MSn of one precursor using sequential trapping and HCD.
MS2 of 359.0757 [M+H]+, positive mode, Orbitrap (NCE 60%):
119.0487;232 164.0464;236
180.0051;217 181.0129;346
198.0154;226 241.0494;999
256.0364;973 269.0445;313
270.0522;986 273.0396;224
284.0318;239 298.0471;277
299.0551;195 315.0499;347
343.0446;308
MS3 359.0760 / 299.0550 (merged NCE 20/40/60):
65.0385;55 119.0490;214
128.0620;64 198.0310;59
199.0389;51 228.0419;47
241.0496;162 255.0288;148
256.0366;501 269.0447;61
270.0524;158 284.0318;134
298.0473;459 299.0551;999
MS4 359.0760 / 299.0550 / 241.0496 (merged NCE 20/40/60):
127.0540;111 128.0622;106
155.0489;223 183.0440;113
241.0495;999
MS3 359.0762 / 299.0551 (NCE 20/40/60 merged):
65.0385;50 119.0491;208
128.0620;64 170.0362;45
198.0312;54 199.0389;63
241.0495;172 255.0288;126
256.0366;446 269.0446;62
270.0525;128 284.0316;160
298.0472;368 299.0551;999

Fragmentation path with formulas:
C18H15O8+, minus C2H4O2 gives C16H11O6+, minus C2H2O2 gives C14H9O4+
{"formula": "C18H14O8", "np_class": "Shikimates and Phenylpropanoids / Isoflavonoids / Isoflavones", "smiles": "c1(OC)cc(-c2coc3cc4c(c(O)c3c2=O)OCO4)cc(O)c1OC", "name": "Dichotomitin", "reported_from": "Iris potaninii, Iris domestica"}
